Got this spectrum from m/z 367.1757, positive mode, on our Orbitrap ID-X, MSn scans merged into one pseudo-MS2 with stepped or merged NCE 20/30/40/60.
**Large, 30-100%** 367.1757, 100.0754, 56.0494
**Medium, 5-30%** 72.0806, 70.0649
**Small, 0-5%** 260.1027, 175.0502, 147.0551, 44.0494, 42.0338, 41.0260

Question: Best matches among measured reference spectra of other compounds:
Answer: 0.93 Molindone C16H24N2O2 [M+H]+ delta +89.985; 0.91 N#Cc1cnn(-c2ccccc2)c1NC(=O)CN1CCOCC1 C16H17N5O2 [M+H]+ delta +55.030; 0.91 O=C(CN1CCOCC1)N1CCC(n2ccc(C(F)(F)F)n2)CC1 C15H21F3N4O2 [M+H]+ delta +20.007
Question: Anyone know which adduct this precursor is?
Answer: [M+H]+
Question: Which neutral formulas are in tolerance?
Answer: C20H22N4O3 (-2.1 ppm), C17H28F2O4S (+2.1 ppm), C12H24ClFN8O2 (-2.9 ppm), C13H27FN6OS2 (+3.4 ppm), C14H27ClF4N2O2 (-3.5 ppm); 33 CHNOPSFCl formulas within 5 ppm
Question: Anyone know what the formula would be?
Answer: C20H22N4O3
Question: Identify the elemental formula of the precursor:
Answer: C20H23N4O3+
Question: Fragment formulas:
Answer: 260.1027 C13H14N3O3+; 100.0754 C5H10NO+; 72.0806 C4H10N+; 70.0649 C4H8N+; 56.0494 C3H6N+; 41.0260 C2H3N+
Question: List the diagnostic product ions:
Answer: 100.0754 = methylene-morpholinium
Question: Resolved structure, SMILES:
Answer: O=C(NCc1ccccc1)Nc1ccc2onc(CN3CCOCC3)c2c1
